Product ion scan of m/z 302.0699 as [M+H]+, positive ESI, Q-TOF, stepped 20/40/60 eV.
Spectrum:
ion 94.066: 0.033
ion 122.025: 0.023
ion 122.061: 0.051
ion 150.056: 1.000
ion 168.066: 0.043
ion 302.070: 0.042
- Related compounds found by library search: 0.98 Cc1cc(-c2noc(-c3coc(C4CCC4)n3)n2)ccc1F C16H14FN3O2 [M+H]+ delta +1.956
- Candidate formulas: C15H12ClN3O2 (+2.7 ppm), C10H12FN5O3S (-6.2 ppm), C12H16ClN3O2S (-8.5 ppm); 48 CHNOPSFCl formulas within 10 ppm
- Formula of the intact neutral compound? C15H12ClN3O2
- Lost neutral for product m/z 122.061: C8H5ClN2O
- Putative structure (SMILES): Clc1cccc(-c2noc(-c3coc(C4CCC4)n3)n2)c1
